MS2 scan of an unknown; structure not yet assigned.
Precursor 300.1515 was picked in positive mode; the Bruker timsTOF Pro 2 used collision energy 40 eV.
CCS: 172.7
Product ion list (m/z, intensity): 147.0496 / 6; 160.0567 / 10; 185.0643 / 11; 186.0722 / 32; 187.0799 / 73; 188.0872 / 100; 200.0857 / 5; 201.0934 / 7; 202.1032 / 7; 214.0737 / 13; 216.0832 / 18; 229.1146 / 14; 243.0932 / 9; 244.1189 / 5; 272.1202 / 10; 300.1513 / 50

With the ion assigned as [M+H]+, the free molecule has mass 300.1515 - 1.0073 = 299.1442.
Of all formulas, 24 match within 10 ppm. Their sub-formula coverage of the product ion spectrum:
C17H18FN3O +2.8 ppm, 89%
C10H26N3O3PS +3.3 ppm, 84%
C9H22FN5O3S +5.0 ppm, 88%
Looks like C17H18FN3O is the answer: fragments fit, +2.8 ppm, RDBE 10.
Breaking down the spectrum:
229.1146 C14H14FN2+, loss of C3H5NO
216.0832 C13H11FNO+, loss of C4H8N2
188.0872 C12H11FN+, loss of C5H8N2O
187.0799 C12H10FN+, loss of C5H9N2O
186.0722 C12H9FN+, loss of C5H10N2O
185.0643 C12H8FN+, loss of C5H11N2O
160.0567 C10H7FN+, loss of C7H12N2O
Identified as NC1CCN(C(=O)c2cc(C3CC3)nc3ccc(F)cc23)C1 (molecular formula C17H18FN3O).
